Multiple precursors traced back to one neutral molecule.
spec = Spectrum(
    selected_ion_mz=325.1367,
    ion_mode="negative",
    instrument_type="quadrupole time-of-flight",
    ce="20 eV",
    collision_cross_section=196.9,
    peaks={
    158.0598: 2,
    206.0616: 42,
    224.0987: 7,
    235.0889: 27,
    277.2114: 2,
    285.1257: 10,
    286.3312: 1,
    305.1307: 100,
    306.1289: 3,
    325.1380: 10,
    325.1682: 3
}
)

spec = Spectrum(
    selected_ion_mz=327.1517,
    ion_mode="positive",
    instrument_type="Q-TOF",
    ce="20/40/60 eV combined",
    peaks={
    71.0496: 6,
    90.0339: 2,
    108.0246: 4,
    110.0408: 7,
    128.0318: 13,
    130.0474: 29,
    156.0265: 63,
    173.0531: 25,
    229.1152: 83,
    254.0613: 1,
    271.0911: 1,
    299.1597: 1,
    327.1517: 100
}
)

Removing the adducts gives 326.1440 from 325.1367 as [M-H]-, 326.1444 from 327.1517 as [M+H]+.
What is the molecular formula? C16H20F2N2O3
Which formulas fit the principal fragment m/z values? from the [M-H]- precursor, 305.1307 C16H18FN2O3-; 285.1257 C16H17N2O3-; 235.0889 C12H12FN2O2-
Assigned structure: O=C(Nc1c(F)cc(C(=O)NCC(C)C)cc1F)C1CCCO1
Library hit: (2R)-N-{2,6-difluoro-4-[(2-methylpropyl)carbamoyl]phenyl}oxolane-2-carboxamide
